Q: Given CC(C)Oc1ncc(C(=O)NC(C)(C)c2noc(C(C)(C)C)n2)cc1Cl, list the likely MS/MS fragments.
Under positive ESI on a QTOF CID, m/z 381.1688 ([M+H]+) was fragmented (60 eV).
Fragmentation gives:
m/z (Th)	relative abundance
72.984	0.32
99.995	0.11
127.990	0.56
155.985	1.00
173.011	0.02
Collision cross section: 200.8
